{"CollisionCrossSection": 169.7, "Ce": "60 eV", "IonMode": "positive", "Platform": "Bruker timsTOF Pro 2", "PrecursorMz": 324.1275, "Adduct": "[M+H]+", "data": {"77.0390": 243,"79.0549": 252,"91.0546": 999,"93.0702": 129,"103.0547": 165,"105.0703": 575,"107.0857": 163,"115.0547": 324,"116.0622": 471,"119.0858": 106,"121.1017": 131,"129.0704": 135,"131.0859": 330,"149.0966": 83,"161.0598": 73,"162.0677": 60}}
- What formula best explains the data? C16H21NO4S
- Identify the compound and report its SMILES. C(=O)(O)Cc1c(C)cc(C)c(S(=O)(=O)N(C)CC#CC)c1C
